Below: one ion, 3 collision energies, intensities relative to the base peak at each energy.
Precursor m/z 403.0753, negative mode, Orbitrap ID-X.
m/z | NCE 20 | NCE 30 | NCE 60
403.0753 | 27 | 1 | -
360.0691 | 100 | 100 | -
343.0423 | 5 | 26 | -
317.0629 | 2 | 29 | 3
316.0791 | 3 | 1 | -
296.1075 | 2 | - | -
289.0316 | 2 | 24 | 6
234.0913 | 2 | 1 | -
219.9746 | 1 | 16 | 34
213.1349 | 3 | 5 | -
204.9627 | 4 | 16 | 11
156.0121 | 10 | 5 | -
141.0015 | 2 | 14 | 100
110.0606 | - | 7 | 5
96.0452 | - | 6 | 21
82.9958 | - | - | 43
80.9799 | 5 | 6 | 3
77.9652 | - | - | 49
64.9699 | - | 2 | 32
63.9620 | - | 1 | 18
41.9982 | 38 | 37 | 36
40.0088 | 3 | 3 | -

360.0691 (C13H18N3O5S2-) is most intense at low collision energy but is overtaken by 141.0015 (C6H5O2S-) at high collision energy.
Question: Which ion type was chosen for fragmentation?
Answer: [M-H]-
Question: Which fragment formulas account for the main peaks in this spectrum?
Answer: 360.0691 C13H18N3O5S2-; 343.0423 C13H15N2O5S2-; 317.0629 C12H17N2O4S2-; 289.0316 C10H13N2O4S2-; 219.9746 C6H6NO4S2-; 204.9627 C6H5O4S2-; 141.0015 C6H5O2S-; 96.0452 C5H6NO-
Question: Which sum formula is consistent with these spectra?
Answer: C14H20N4O6S2
Question: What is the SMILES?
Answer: COC(=O)c1csc(S(=O)(=O)N2CCN(C(C)C(=O)NC(N)=O)CC2)c1
